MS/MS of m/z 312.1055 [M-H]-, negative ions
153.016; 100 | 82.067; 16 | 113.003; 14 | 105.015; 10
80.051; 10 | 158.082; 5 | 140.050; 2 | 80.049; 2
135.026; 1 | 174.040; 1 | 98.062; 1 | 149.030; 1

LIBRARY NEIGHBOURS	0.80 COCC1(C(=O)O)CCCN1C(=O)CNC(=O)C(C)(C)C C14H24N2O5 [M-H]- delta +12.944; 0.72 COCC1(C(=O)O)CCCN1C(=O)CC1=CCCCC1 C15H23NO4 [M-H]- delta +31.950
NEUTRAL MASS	313.1126
CANDIDATE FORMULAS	C15H17F2NO4 (+0.7 ppm), C11H19N7S2 (-5.0 ppm), C16H18F3NS (+5.0 ppm), C12H17FN5O2P (+7.6 ppm); 40 CHNOPSFCl formulas within 10 ppm
FORMULA	C15H17F2NO4
FRAGMENTS	158.082 C7H12NO3-, 153.016 C8H3F2O-, 113.003 C8HO-, 105.015 C7H2F-, 82.067 C5H8N-
SMILES	COCC1(C(=O)O)CCCN1C(=O)Cc1c(F)cccc1F
INSTRUMENT	Bruker timsTOF Pro 2
COLLISION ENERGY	60 eV
CCS	170.5
